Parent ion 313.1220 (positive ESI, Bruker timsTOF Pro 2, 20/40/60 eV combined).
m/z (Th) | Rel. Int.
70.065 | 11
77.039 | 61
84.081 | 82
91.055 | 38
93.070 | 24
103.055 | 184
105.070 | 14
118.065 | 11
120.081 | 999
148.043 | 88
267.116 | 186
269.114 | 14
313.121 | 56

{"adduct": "[M+H]+", "neutral_losses": "CH2O2 (formic acid (or H2O + CO)) to 267.116", "formula": "C14H20N2O4S", "smiles": "CC1CCCN1S(=O)(=O)NC(Cc1ccccc1)C(=O)O", "name": "(2R)-2-{[(2-methylpyrrolidin-1-yl)sulfonyl]amino}-3-phenylpropanoic acid"}
